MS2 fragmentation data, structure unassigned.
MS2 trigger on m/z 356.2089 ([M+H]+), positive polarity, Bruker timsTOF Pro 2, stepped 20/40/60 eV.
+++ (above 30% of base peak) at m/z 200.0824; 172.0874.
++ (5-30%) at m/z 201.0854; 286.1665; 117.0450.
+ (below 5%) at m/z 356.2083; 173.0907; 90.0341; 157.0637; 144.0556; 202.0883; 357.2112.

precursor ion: C19H26N5O2+
fragments: 286.1665 C15H20N5O+, 200.0824 C11H10N3O+, 172.0874 C10H10N3+
formula: C19H25N5O2
rdbe: 10
smiles: CCc1nc(-c2ccc(C(=O)N3CCN(C(=O)C(C)C)CC3)cc2)n[nH]1
